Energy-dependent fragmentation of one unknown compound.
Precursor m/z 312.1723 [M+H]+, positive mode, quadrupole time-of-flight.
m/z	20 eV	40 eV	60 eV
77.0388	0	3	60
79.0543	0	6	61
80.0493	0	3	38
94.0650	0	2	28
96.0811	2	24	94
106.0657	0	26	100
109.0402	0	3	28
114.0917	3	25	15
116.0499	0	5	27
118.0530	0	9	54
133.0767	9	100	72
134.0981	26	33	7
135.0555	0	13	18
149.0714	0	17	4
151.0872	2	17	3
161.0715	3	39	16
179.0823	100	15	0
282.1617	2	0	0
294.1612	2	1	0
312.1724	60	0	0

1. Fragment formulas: 161.0715 C9H9N2O+, 149.0714 C8H9N2O+, 135.0555 C7H7N2O+, 134.0981 C6H13FNO+, 118.0530 C7H6N2+, 116.0499 C8H6N+, 114.0917 C6H12NO+, 109.0402 C5H5N2O+
2. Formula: C15H22FN3O3
3. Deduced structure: O=C(c1c[nH]nc1C1CCOCC1)N1CCCC(F)(CO)C1
